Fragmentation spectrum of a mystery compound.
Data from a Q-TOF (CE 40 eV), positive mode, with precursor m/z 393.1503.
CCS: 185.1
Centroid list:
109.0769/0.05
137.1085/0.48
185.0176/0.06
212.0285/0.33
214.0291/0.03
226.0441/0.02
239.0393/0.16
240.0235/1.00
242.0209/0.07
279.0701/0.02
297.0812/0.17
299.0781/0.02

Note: [M+H]+ assumed; M = 393.1503 - 1.0073 = 392.1430 Da.
Mass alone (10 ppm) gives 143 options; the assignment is C20H20N6OS, error +2.8 ppm, RDBE 14.
Taking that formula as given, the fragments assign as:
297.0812 C15H13N4OS+, loss of C5H8N2
240.0235 C12H6N3OS+, loss of C8H15N3
239.0393 C12H7N4S+, loss of C8H14N2O
212.0285 C11H6N3S+, loss of C9H15N3O
137.1085 C8H13N2+, loss of C12H8N4OS
109.0769 C6H9N2+, loss of C14H12N4OS
Annotated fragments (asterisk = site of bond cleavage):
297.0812 *CCCNC(=O)c1nccnc1-c1nc2ccccc2s1
240.0235 *C(=O)c1nccnc1-c1nc2ccccc2s1
212.0285 *c1nccnc1-c1nc2ccccc2s1
137.1085 *CCCn1nc(C)cc1C
Answer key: 3-(1,3-benzothiazol-2-yl)-N-[3-(3,5-dimethyl-1H-pyrazol-1-yl)propyl]pyrazine-2-carboxamide (C20H20N6OS); SMILES Cc1cc(C)n(CCCNC(=O)c2nccnc2-c2nc3ccccc3s2)n1
